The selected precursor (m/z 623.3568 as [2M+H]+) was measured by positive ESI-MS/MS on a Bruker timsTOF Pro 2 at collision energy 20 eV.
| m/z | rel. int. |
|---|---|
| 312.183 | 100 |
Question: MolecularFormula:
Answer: C17H21N5O
Question: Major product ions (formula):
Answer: 312.183 C17H22N5O+
